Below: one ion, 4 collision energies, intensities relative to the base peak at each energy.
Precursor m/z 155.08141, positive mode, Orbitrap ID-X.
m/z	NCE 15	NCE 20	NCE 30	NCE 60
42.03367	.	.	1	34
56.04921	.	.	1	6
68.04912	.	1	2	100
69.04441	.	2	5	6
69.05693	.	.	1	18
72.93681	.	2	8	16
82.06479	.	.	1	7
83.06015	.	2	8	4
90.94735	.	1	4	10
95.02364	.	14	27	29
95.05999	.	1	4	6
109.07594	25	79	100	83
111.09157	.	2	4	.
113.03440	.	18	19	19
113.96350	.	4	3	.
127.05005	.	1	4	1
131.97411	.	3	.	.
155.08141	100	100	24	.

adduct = [M+H]+
fragments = 109.07594 C6H9N2+, 95.02364 C4H3N2O+
formula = C7H10N2O2
smiles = Cc1nn(C)cc1CC(=O)O
